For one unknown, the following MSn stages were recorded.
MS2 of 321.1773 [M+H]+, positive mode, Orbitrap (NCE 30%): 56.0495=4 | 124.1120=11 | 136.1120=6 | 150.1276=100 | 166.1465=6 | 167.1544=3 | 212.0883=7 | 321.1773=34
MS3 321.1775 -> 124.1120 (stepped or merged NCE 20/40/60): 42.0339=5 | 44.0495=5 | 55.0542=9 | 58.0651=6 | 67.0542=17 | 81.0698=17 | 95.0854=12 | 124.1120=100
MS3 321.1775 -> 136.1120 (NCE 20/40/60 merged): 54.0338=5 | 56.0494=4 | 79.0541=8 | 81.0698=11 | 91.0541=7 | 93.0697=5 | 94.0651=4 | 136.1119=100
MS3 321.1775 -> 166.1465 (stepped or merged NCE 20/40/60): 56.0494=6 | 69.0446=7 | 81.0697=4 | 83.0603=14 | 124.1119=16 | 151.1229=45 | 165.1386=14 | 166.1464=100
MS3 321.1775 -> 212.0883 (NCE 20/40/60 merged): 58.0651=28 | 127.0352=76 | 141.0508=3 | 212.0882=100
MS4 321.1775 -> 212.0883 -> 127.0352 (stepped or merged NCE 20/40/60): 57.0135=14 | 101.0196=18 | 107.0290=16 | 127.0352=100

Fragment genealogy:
C18H23F2N2O+ -(C10H9F2NO)-> C8H14N+
C18H23F2N2O+ -(C9H9F2NO)-> C9H14N+
C18H23F2N2O+ -(C8H5F2O)-> C10H18N2+
C18H23F2N2O+ -(C7H11N)-> C11H12F2NO+ -(C4H7NO)-> C7H5F2+
FORMULA: C18H22F2N2O
SMILES: O=C(Cc1ccc(F)cc1F)N1CC(N2CC3CCCC3C2)C1
